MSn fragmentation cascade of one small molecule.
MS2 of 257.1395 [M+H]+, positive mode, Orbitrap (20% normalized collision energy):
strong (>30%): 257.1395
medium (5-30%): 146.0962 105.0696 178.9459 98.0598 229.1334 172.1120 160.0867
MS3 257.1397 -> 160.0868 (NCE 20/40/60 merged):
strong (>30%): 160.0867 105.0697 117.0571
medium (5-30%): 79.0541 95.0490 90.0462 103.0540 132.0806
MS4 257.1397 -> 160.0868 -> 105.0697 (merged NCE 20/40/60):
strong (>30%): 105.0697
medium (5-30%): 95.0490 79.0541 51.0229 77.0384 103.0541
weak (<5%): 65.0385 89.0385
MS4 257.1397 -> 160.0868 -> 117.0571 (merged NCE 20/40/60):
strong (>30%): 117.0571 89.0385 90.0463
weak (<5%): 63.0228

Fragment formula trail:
C14H17N4O+ -(C5H7NO)-> C9H10N3+ -(CHN3)-> C8H9+
C14H17N4O+ -(C5H7NO)-> C9H10N3+ -(CH3N2)-> C8H7N+
1. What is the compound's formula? C14H16N4O
2. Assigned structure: Cc1ccc(-c2cn(CC3CNC(=O)C3)nn2)cc1
